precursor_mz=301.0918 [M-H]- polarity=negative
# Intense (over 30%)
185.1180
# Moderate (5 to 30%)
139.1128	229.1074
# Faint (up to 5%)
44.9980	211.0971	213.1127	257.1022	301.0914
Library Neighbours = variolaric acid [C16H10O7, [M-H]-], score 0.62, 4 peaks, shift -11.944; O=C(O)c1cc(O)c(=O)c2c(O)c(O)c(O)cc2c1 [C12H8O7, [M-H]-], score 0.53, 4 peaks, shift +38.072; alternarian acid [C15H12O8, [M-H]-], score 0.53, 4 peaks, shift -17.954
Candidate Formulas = C7H14ClF3N8 (+2.9 ppm), C11H20F2O5S (-2.9 ppm), C13H18O8 (-3.6 ppm), C17H18O3S (+4.7 ppm); 25 CHNOPSFCl formulas within 5 ppm
Formula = C13H18O8
Class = Carboxylic acids and derivatives / Tetracarboxylic acids and derivatives
Smiles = C=C(C(=O)O)C(CCCCCCOC(=O)C(=O)O)C(=O)O
Instrument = Orbitrap ID-X, MSn scans merged into one pseudo-MS2
Collision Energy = merged NCE 15/20/40/60
